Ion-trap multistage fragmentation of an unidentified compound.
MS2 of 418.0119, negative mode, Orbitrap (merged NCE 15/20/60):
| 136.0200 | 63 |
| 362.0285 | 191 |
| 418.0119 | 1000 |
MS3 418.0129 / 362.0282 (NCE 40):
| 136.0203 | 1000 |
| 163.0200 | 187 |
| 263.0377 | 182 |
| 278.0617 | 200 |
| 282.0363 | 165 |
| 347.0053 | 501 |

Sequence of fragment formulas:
C17H12ClF3NO4S-, minus ClFH2 gives C17H10F2NO4S-
The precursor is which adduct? [M+Cl]-. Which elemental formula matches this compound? C17H12F3NO4S. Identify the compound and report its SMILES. c1cc(S(C)(=O)=O)c2c(c1Oc1cc(F)cc(C#N)c1)CC(F)(F)C2O.
